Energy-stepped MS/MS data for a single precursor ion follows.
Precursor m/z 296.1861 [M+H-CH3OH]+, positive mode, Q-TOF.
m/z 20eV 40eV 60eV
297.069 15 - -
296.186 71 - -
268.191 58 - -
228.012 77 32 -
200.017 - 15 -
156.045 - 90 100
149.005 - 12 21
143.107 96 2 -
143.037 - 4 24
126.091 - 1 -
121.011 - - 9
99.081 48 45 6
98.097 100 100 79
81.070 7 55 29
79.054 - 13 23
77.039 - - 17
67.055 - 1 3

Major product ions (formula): 268.191 C15H26NO3+; 143.107 C8H15O2+; 99.081 C6H11O+; 98.097 C6H12N+; 81.070 C6H9+; 79.054 C6H7+; 77.039 C6H5+. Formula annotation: C17H29NO5. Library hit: methyl 1-{N-methyl-2-[(oxan-2-yl)methoxy]propanamido}cyclopentane-1-carboxylate. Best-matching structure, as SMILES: COC(=O)C1(N(C)C(=O)C(C)OCC2CCCCO2)CCCC1.
